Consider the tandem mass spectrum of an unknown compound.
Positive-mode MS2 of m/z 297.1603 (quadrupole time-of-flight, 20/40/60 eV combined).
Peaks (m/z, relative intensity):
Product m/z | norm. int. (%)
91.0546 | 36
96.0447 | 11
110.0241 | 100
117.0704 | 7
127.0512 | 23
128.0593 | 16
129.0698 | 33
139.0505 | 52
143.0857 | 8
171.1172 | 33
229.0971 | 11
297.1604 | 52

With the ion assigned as [M+H]+, the free molecule has mass 297.1603 - 1.0073 = 296.1530.
24 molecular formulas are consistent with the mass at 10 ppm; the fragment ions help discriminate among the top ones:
C10H22ClFN6O +0.9 ppm, 43%
C18H20N2O2 +1.8 ppm, 88%
C15H21FN2O3 -2.0 ppm, 85%
C13H21ClN6 +4.7 ppm, 39%
C15H24N2O2S -9.5 ppm, 85%
Top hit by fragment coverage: C18H20N2O2 [+1.8 ppm, RDBE 10]
Top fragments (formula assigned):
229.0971 C13H13N2O2+, loss of C5H8
171.1172 C13H15+, loss of C5H6N2O2
139.0505 C6H7N2O2+, loss of C12H14
129.0698 C10H9+, loss of C8H12N2O2
127.0512 C5H7N2O2+, loss of C13H14
110.0241 C5H4NO2+, loss of C13H17N
91.0546 C7H7+, loss of C11H14N2O2; benzyl/tropylium
Bond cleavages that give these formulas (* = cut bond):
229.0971 *C(CN(*)C(=O)c1cc(C)on1)c1ccccc1
171.1172 *CC(c1ccccc1)C1CCCC1*
139.0505 *CN(*)C(=O)c1cc(C)on1
127.0512 *N(*)C(=O)c1cc(C)on1
Annotated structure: 5-methyl-3-{3-phenyl-octahydrocyclopenta[b]pyrrole-1-carbonyl}-1,2-oxazole (C18H20N2O2), Cc1cc(C(=O)N2CC(c3ccccc3)C3CCCC32)no1
